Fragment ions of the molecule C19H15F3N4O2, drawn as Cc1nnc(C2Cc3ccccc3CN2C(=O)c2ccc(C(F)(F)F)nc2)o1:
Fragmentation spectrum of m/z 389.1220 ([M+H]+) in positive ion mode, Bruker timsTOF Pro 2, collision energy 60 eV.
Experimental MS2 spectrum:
99.0926 [67]
146.0217 [999] (C6H3F3N+)
158.0471 [187]
174.0182 [445]
